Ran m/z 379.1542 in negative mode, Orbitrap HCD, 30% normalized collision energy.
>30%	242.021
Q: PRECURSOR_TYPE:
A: [M-H]-
Q: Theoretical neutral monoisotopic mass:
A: 380.1624
Q: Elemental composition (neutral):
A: C23H24O5
Q: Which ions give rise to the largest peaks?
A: 242.021 C13H6O5-
Q: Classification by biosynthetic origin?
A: Shikimates and Phenylpropanoids; Xanthones
Q: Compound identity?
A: 7-[(2E)-3,7-dimethylocta-2,6-dienoxy]-1,3-dihydroxyxanthen-9-one
Q: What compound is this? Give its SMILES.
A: CC(C)=CCCC(C)=CCOc1ccc2oc3cc(O)cc(O)c3c(=O)c2c1
Q: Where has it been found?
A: Cratoxylum cochinchinense
